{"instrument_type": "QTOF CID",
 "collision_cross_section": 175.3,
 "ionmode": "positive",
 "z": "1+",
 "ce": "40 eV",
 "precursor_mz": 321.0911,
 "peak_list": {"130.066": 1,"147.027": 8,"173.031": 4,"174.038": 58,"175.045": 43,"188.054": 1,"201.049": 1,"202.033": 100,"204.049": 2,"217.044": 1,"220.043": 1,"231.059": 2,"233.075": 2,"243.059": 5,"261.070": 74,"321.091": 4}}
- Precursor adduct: [M+H]+
- Exact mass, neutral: 320.0831
- Can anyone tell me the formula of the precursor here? C15H17N2O4S+
- Note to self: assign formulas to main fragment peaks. 261.070 C13H13N2O2S+; 243.059 C13H11N2OS+; 202.033 C11H8NOS+; 175.045 C10H9NS+; 174.038 C10H8NS+; 173.031 C10H7NS+
- What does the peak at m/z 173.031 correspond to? C10H7NS+
- For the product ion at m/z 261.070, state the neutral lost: C2H4O2
- Empirical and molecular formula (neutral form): C15H16N2O4S
- Degrees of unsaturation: 9
- Groups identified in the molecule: carboxylic acid; amide; methoxy; pyridine; thiophene
- Structure, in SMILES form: COC(CNC(=O)c1ccc(-c2cccs2)nc1C)C(=O)O
